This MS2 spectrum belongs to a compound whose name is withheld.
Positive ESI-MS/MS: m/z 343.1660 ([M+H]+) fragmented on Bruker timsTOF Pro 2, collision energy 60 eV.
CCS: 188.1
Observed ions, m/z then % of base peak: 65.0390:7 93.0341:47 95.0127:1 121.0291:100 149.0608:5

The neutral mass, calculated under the [M+H]+ assumption, is 343.1660 - 1.0073 = 342.1587 Da.
Taking C19H22N2O4 from the 56 candidates at 10 ppm (+2.2 ppm error, RDBE 10).
MS2 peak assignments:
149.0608 C9H9O2+, loss of C10H14N2O2
121.0291 C7H5O2+, loss of C12H18N2O2
93.0341 C6H5O+, loss of C13H18N2O3
65.0390 C5H5+, loss of C14H18N2O4
Fragment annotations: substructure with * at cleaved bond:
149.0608 *C(=O)c1ccc(OCC)cc1
121.0291 *Oc1ccc(C(*)=O)cc1
93.0341 *Oc1ccc(*)cc1
The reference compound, CCOc1ccc(C(=O)N2CCC(NC(=O)c3ccoc3)CC2)cc1, has the formula C19H22N2O4.
